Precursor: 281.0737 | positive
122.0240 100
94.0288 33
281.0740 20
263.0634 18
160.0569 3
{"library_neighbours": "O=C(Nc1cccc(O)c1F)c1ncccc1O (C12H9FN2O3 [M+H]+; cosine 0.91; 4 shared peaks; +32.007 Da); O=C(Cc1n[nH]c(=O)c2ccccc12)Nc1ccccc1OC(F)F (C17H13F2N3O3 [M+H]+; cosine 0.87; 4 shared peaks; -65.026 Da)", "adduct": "[M+H]+", "neutral_mass": "280.0659", "formula": "C13H10F2N2O3", "groups": "amide; methoxy; benzene ring; pyridine; aryl fluoride", "smiles": "n1cccc(O)c1C(=O)Nc1cc(F)c(OC)cc1F", "instrument": "Bruker timsTOF Pro 2", "collision_energy": "20 eV", "ccs": "160.2"}
